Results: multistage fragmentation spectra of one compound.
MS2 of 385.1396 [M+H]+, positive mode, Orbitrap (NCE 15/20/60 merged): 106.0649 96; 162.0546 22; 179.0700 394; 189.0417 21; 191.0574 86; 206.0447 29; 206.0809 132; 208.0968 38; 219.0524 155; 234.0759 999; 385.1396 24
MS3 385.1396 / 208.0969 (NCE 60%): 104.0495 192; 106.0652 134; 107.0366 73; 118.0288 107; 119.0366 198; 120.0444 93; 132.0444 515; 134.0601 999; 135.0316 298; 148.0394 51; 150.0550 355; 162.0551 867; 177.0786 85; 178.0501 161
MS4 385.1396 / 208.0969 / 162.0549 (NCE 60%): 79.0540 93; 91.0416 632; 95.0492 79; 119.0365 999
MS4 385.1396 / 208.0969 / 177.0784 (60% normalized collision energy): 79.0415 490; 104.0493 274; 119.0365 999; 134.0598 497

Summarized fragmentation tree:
C20H21N2O6+, minus C9H7NO3 gives C11H14NO3+, minus C2H6O gives C9H8NO2+
C20H21N2O6+, minus C9H7NO3 gives C11H14NO3+, minus CH3O gives C10H11NO2+
Q: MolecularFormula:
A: C20H20N2O6
Q: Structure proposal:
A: COc1cc2cc(C(=O)NC(C(=O)O)c3ccccc3)[nH]c2c(OC)c1OC
